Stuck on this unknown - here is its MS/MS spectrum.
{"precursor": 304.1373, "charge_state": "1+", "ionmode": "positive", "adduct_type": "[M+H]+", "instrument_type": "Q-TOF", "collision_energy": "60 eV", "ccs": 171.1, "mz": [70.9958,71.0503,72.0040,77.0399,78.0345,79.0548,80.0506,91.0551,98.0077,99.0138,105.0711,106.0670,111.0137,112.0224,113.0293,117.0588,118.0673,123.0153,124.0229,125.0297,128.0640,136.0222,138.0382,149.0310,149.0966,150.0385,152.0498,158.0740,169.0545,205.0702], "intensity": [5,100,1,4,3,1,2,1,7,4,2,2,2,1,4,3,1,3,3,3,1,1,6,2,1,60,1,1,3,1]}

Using [M+H]+, the arithmetic 304.1373 - 1.0073 gives 303.1300 Da for M.
Candidate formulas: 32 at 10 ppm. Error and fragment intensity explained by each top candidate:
C14H22FNO3S -1.4 ppm, 99%
C17H21NO2S +2.4 ppm, 100%
C14H19F2NO4 +6.0 ppm, 94%
C10H18FN7OS +7.5 ppm, 100%
Fragment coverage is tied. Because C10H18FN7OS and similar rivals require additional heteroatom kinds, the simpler C17H21NO2S is chosen (+2.4 ppm; RDBE 8).
Major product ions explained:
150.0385 C8H8NS+, loss of C9H14O2
138.0382 C7H8NS+, loss of C10H14O2
123.0153 C6H5NS+, loss of C11H17O2
113.0293 C5H7NS+, loss of C12H15O2
99.0138 C4H5NS+, loss of C13H17O2
98.0077 C4H4NS+, loss of C13H18O2
77.0399 C6H5+, loss of C11H17NO2S; phenyl
71.0503 C4H7O+, loss of C13H15NOS
Substructure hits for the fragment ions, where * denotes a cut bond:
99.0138 *Cc1csc(*)n1
98.0077 *Cc1csc(*)n1
71.0503 *C1CCCO1
The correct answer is 2-(oxolan-2-yl)-4-[(2,3,5-trimethylphenoxy)methyl]-1,3-thiazole, C17H21NO2S, SMILES Cc1cc(C)c(C)c(OCc2csc(C3CCCO3)n2)c1.
